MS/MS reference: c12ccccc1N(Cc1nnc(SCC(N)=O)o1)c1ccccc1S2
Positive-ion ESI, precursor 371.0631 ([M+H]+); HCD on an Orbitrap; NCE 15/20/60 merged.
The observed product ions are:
{"mzs": [166.065,167.073,179.073,180.081,198.037,199.045,212.053,238.056,294.069,371.062], "intensities": [3,16,3,19,12,100,21,4,5,9], "assignment": ["C12H8N+","C12H9N+","C13H9N+","C13H10N+","C12H8NS+","","C13H10NS+","","C16H12N3OS+","C17H15N4O2S2+"]}
